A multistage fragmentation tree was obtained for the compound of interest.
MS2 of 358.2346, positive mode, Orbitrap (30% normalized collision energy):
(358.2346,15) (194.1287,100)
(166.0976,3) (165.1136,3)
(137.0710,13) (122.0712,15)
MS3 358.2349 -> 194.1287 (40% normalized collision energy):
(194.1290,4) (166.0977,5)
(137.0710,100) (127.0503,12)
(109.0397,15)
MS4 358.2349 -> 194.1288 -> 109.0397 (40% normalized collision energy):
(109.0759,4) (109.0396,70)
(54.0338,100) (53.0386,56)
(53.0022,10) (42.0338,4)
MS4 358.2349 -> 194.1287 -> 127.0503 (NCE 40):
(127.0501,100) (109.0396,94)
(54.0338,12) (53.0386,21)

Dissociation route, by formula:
C18H28N7O+ -(C8H12N4)-> C10H16N3O+ -(C5H11N)-> C5H5N2O+
Adduct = [M+H]+
Formula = C18H27N7O
Smiles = CCn1nc(C)cc1C(=O)NCCCN1CCN(c2ncccn2)CC1
